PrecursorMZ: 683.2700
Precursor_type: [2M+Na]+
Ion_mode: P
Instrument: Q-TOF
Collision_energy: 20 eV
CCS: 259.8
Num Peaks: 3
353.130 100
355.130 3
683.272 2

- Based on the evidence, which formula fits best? C18H22N2O2S
- Determine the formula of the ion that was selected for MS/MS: C36H44N4NaO4S2+
